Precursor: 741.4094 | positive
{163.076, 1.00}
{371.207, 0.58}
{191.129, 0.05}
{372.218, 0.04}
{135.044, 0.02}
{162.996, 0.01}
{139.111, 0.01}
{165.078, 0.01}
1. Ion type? [2M+H]+
2. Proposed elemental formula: C20H26N4O3
3. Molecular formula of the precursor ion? C40H53N8O6+
4. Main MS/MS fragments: 371.207 C20H27N4O3+, 191.129 C10H15N4+, 163.076 C10H11O2+
5. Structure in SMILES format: CCOc1ccc(C(=O)N2CCC(NC(=O)c3cnn(C)c3)CC2)cc1C
6. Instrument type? Bruker timsTOF Pro 2
7. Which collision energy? 40 eV
8. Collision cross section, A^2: 284.9
